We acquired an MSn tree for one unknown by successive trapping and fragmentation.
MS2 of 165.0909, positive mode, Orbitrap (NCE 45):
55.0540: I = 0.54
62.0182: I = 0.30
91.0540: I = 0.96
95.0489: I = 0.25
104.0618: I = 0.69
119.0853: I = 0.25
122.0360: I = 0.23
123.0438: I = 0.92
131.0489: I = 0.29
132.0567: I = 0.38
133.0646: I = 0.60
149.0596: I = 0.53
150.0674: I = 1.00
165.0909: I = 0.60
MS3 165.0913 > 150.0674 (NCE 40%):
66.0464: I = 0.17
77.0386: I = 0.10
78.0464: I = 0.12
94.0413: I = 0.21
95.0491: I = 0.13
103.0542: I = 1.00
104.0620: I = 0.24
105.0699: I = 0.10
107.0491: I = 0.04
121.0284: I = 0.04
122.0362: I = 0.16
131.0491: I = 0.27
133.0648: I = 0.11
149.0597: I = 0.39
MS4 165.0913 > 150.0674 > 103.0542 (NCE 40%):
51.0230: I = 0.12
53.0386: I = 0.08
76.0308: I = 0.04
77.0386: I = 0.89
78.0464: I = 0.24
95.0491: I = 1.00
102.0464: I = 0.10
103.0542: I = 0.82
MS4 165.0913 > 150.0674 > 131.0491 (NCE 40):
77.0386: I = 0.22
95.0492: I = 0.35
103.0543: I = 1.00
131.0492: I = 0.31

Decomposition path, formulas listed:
C10H13O2+ -(CH3)-> C9H10O2+ -(CH3O2)-> C8H7+
C10H13O2+ -(CH3)-> C9H10O2+ -(H3O)-> C9H7O+
- What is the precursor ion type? [M+H]+
- Neutral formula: C10H12O2
- Compound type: Tropones / Tropolones
- Can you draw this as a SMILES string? CC(C)c1cccc(O)c(=O)c1
- Which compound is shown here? hinokitiol
- Primary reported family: Cupressaceae
